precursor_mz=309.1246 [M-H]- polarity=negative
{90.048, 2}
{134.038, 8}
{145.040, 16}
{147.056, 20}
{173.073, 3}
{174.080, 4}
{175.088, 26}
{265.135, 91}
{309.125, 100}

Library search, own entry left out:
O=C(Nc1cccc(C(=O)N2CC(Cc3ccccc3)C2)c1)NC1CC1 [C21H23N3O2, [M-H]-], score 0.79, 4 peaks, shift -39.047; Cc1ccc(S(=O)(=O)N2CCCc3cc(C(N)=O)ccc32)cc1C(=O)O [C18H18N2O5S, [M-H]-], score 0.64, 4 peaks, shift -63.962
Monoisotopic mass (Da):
310.1317
Empirical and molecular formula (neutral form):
C18H18N2O3
Structural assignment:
O=C(O)c1ccc(CN2CCN3CCOc4cccc2c43)cc1
Compound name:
4-({4-oxa-1,10-diazatricyclo[7.3.1.0,5,13]trideca-5,7,9(13)-trien-10-yl}methyl)benzoic acid
MS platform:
Bruker timsTOF Pro 2
Which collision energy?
stepped 20/40/60 eV
CCS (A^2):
186.5
